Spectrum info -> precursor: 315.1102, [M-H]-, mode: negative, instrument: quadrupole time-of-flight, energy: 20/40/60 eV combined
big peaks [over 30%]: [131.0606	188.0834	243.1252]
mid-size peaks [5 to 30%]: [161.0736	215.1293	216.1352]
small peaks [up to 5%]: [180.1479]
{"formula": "C15H16N4O4", "smiles": "Cn1nc(C(=O)N2CCN(C(=O)C(=O)O)CC2)c2ccccc21"}
